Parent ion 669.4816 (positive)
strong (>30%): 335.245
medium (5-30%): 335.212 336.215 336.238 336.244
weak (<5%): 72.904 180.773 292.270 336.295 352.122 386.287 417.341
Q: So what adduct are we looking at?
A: [2M+H]+
Q: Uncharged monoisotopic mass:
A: 334.2369
Q: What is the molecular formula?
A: C18H30N4O2
Q: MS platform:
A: Bruker timsTOF Pro 2
Q: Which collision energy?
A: 20 eV
Q: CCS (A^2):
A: 254.7
